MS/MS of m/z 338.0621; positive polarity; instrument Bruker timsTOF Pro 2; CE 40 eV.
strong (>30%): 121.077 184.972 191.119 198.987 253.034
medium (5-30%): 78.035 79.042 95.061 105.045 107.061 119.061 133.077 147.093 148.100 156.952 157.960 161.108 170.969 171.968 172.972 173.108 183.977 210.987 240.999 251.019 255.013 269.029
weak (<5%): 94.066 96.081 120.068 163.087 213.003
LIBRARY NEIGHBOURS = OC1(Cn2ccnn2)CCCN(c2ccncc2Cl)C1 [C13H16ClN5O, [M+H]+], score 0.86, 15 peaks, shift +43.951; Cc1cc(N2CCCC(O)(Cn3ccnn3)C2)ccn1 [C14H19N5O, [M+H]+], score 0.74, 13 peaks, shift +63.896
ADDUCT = [M+H]+
FORMULA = C13H16BrN5O
SMILES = OC1(Cn2ccnn2)CCCN(c2ccncc2Br)C1
NAME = 1-(3-bromopyridin-4-yl)-3-[(1H-1,2,3-triazol-1-yl)methyl]piperidin-3-ol
